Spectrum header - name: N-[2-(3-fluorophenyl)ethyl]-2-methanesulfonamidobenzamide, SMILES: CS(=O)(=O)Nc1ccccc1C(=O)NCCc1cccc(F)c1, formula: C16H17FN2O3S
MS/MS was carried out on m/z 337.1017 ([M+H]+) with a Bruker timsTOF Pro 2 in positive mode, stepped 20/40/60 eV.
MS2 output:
92.026:19 103.054:12[C8H7+] 104.050:18[C7H6N+] 105.057:18[C7H7N+] 119.037:53[C7H5NO+] 120.044:38[C7H6NO+] 123.061:32[C8H8F+] 134.060:13[C8H8NO+] 136.064:10 140.088:42[C8H11FN+] 198.023:100[C8H8NO3S+] 337.102:11[C16H18FN2O3S+]
Ion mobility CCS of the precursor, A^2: 171.7
